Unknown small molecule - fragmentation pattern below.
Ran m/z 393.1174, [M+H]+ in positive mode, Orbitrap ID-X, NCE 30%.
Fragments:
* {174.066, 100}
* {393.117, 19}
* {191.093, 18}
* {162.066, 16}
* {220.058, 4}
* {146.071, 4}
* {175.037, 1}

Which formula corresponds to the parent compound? C18H15F3N4O3
Proposed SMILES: O=C(Cc1ccc(OC(F)(F)F)cc1)N1CCc2nc3cc[nH]n3c(=O)c2C1
